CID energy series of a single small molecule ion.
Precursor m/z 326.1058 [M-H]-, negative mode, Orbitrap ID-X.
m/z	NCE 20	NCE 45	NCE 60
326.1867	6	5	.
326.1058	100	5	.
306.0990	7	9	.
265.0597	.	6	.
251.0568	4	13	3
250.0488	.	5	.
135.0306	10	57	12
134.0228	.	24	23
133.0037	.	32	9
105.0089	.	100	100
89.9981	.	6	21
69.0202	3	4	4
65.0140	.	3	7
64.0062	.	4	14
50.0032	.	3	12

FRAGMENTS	251.0568 C13H7N4O2-, 135.0306 C5H3N4O-, 134.0228 C5H2N4O-
FORMULA	C16H14FN5O2
SMILES	O=C(c1[nH]nc2nc[nH]c(=O)c12)N(Cc1ccccc1F)C1CC1
